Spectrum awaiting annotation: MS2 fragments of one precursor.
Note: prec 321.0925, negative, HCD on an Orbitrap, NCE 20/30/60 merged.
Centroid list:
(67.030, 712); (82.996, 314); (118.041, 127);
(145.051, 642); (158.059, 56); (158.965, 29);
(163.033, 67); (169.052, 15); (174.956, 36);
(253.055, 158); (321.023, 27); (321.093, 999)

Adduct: [M-H]-
Formula: C16H14N6S
Rdbe: 13
Smiles: c1cnc2ncnc(NCC(c3ccsc3)n3cccn3)c2c1
